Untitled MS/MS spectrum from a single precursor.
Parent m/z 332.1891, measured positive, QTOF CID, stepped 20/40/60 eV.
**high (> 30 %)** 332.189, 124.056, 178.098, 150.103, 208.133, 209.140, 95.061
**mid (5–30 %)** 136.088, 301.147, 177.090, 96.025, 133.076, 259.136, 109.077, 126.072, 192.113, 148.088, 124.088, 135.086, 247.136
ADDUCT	[M+H]+
FORMULA	C17H22FN5O
SMILES	CC(NC1CCC(=O)N(C)C1c1ccnn1C)c1cncc(F)c1
